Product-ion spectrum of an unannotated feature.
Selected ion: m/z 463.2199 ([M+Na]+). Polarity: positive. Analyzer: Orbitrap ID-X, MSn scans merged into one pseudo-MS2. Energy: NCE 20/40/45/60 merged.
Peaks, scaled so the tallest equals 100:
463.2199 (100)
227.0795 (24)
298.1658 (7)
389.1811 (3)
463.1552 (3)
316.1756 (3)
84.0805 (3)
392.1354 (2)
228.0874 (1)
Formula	C25H32N2O5
Smiles	COc1cccc(OCC(=O)Nc2ccc3c(c2)N(CCC(C)C)C(=O)C(C)(C)CO3)c1
